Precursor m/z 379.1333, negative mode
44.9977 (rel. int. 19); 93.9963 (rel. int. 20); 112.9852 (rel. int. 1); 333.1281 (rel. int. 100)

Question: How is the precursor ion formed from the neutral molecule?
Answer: [M+HCOO]-
Question: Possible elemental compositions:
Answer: C17H22N2O3S (0.0 ppm), C7H18ClF3N10 (-1.7 ppm), C13H26F3O2PS (+2.3 ppm), C11H23N6O2PS (+3.0 ppm), C14H23FN2O4S (-3.5 ppm); 33 CHNOPSFCl formulas within 5 ppm
Question: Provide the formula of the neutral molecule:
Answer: C17H22N2O3S
Question: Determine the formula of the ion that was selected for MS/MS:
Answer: C18H23N2O5S-
Question: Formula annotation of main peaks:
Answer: 333.1281 C17H21N2O3S-; 93.9963 CH4NO2S-
Question: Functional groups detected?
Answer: amide, sulfonamide, benzene ring, piperidine
Question: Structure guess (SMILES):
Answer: CNS(=O)(=O)C1CCN(C(=O)c2ccc3c(c2)CCC=C3)CC1
Question: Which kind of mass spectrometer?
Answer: Orbitrap ID-X
Question: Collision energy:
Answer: 20% (normalized)
